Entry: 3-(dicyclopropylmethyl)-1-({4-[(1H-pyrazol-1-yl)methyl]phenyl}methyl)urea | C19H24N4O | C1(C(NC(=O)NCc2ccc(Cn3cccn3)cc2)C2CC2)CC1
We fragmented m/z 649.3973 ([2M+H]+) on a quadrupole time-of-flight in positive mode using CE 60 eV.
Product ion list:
65.0399 3 C5H5+
67.0544 11 C5H7+
91.0556 3 C7H7+
93.0690 6 C7H9+
95.0862 100 C7H11+
112.1123 22 C7H14N+
146.0607 17 C9H8NO+
163.0867 18 C9H11N2O+
171.0941 5 C11H11N2+
257.1670 9 C16H21N2O+
